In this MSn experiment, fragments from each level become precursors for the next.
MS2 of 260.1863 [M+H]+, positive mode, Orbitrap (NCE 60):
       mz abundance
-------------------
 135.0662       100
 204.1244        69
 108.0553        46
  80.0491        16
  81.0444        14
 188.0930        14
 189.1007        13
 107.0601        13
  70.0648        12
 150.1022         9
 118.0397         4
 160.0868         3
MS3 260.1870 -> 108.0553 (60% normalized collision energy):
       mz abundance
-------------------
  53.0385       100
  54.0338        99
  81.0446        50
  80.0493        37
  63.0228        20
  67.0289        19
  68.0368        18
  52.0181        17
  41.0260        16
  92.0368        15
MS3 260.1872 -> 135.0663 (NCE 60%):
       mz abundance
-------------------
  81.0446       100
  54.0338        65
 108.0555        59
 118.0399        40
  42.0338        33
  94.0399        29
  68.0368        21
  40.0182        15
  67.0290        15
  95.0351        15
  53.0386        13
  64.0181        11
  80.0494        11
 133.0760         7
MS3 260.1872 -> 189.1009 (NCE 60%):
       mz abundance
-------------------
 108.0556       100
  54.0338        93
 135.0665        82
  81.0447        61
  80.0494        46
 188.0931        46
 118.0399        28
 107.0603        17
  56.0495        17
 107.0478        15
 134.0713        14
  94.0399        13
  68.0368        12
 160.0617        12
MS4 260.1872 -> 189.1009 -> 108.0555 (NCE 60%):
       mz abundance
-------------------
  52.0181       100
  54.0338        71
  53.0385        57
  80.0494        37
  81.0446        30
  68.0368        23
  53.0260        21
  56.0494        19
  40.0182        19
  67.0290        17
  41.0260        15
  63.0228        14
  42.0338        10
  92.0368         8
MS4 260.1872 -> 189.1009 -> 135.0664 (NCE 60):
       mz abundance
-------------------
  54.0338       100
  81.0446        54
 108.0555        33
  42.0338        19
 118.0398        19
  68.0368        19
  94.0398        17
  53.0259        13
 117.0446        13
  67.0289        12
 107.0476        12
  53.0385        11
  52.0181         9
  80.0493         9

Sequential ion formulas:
C14H22N5+ -(C5H11)-> C9H11N5+
1. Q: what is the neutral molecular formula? C14H21N5
2. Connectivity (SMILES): CC(C)c1nccc(Nc2cnn(C(C)(C)C)c2)n1
